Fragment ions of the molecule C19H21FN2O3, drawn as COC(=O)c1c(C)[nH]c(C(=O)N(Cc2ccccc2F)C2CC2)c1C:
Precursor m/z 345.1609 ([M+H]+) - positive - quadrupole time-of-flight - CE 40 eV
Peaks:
Mass & Abund \\
109.045 & 100 \\
120.045 & 7 \\
148.040 & 8 \\
166.103 & 8 \\
180.066 & 38 \\
